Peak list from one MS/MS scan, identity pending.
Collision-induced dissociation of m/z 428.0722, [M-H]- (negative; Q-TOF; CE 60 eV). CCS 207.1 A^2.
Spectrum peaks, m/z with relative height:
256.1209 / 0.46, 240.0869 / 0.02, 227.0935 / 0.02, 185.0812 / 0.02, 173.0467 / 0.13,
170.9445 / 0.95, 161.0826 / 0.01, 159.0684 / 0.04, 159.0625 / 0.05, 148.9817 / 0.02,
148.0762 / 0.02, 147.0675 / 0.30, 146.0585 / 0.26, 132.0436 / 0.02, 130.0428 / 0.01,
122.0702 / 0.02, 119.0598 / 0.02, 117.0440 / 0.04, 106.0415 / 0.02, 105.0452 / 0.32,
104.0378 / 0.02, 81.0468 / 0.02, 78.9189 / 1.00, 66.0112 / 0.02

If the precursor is [M-H]-, then M = 428.0722 + 1.0073 = 429.0795 Da.
The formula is C19H20BrN5O2 (-1.3 ppm, RDBE 12).
Here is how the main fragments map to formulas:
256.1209 C13H14N5O-, loss of C6H5BrO
173.0467 C8H5N4O-, loss of C11H14BrNO
170.9445 C6H4BrO-, loss of C13H15N5O
159.0684 C8H7N4-, loss of C11H12BrNO2
147.0675 C7H7N4-, loss of C12H12BrNO2
78.9189 Br-, loss of C19H19N5O2; bromide
Matched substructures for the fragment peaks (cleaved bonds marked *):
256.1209 *C1CCN(C(=O)c2nc3nc(C)cc(C)n3n2)CC1
173.0467 *C(=O)c1nc2nc(C)cc(C)n2n1
170.9445 *Oc1cccc(Br)c1
147.0675 *c1nc2nc(C)cc(C)n2n1
Conclusion: 4-(3-bromophenoxy)-1-{5,7-dimethyl-[1,2,4]triazolo[1,5-a]pyrimidine-2-carbonyl}piperidine, C19H20BrN5O2, Cc1cc(C)n2nc(C(=O)N3CCC(Oc4cccc(Br)c4)CC3)nc2n1.
